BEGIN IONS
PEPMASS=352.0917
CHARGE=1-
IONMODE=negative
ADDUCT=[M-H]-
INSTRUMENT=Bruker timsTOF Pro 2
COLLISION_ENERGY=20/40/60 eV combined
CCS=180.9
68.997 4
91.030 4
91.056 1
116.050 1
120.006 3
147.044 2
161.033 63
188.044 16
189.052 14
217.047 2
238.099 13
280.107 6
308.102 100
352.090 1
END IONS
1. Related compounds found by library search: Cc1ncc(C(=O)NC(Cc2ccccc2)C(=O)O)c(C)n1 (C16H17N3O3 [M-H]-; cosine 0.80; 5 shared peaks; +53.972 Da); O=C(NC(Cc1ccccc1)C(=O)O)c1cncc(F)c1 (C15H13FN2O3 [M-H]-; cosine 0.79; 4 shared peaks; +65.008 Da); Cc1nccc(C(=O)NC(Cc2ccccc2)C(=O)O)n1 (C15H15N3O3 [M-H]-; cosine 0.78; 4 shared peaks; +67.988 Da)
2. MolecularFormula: C16H14F3N3O3
3. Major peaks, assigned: 308.102 C15H13F3N3O-, 188.044 C7H5F3N3-, 161.033 C6H4F3N2-
4. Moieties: carboxylic acid, amide, benzene ring, pyrimidine, trifluoromethyl
5. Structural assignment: Cc1cc(C(=O)NC(Cc2ccccc2)C(=O)O)nc(C(F)(F)F)n1
